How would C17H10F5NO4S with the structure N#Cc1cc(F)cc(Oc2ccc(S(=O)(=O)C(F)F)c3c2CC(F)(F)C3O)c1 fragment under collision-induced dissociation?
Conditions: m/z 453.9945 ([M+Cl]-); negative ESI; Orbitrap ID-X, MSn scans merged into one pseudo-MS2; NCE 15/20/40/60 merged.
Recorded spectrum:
          MZ         Int.          ion
--------------------------------------
     89.0032           46        C6HO-
    116.0141           36      C7H2NO-
    136.0202          387     C7H3FNO-
    163.0197          107     C9H4FO2-
    244.0395          136
    264.0456           48
    347.0053          219
    348.0131          435
    368.0194           58 C16H9F3NO4S-
    398.0099          999 C17H8F4NO4S-
    418.0161          169 C17H9F5NO4S-
    453.9926          418
